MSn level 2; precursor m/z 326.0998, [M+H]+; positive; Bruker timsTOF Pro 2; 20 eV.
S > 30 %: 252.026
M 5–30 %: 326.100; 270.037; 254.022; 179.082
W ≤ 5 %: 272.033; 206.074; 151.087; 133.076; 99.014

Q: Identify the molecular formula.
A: C14H19N3O2S2
Q: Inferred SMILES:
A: CN(Cc1nccs1)c1ccc(S(=O)(=O)C(C)(C)C)nc1
